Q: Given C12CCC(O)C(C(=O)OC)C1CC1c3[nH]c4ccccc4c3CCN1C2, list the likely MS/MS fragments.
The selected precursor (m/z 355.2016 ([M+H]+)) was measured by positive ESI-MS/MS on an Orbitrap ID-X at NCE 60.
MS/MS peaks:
# Major, > 30 %
144.0804
# Moderate, 5–30 %
117.0695
# Minor, ≤ 5 %
94.0648,108.0804,134.0961,143.0726,145.0645,162.0911,192.1016,194.1173
